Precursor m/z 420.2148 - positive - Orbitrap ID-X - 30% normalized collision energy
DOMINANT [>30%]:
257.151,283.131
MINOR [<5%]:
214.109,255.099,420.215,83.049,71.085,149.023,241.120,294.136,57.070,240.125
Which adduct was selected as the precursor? [M+H]+. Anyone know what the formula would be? C22H25N7O2. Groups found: urea, benzene ring, pyridine, piperazine. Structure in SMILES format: CCOc1ccccc1NC(=O)N1CCN(c2ccc(Nc3cccnc3)nn2)CC1.
